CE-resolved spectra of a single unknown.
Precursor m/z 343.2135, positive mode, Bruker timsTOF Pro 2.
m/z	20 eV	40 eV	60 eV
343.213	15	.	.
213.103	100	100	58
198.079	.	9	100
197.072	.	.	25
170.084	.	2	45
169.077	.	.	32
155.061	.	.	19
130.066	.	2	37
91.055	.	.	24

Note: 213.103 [C13H13N2O+] is the top peak at low CE, replaced by 198.079 [C12H10N2O+] once the energy is high.
Which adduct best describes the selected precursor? [M+H]+. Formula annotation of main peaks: 213.103 C13H13N2O+; 198.079 C12H10N2O+; 197.072 C12H9N2O+; 170.084 C11H10N2+; 169.077 C11H9N2+; 155.061 C10H7N2+; 91.055 C7H7+. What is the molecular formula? C19H26N4O2. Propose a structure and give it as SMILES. CN(C)C1CN(C(=O)c2cnn(-c3ccccc3C)c2CC)CC1O.
